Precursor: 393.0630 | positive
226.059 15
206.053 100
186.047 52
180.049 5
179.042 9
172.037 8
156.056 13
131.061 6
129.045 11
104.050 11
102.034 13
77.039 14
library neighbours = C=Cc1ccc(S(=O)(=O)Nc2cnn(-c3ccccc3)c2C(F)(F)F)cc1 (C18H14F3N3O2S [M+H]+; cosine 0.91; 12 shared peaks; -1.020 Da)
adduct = [M+H]+
formula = C17H11F3N4O2S
diagnostic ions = 77.039 = phenyl
smiles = N#Cc1cccc(S(=O)(=O)Nc2cnn(-c3ccccc3)c2C(F)(F)F)c1
instrument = Bruker timsTOF Pro 2
collision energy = 60 eV
ccs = 180.8
